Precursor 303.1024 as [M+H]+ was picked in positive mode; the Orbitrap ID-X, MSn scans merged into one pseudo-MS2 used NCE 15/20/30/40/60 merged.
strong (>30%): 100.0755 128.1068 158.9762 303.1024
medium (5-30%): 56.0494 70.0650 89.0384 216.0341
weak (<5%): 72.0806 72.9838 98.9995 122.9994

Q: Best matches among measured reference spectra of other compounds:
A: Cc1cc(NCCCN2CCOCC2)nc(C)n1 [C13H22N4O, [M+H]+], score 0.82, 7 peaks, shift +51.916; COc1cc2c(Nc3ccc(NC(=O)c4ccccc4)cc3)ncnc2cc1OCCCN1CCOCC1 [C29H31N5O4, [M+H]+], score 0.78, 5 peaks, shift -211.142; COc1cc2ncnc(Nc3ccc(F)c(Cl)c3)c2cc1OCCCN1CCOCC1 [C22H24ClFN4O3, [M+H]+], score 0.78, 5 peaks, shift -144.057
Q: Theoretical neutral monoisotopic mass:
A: 302.0953
Q: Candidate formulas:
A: C15H17F3OS (-0.3 ppm), C14H20Cl2N2O (-0.5 ppm), C11H23ClO5S (-1.2 ppm), C10H15FN6O2S (-3.3 ppm), C12H24ClFOS2 (+3.3 ppm); 30 CHNOPSFCl formulas within 5 ppm
Q: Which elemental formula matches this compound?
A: C14H20Cl2N2O
Q: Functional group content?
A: secondary amine, tertiary amine, benzene ring, morpholine, aryl chloride
Q: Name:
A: N-(2,6-dichlorobenzyl)-3-(morpholin-4-yl)propan-1-amine
Q: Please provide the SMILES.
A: Clc1cccc(Cl)c1CNCCCN1CCOCC1
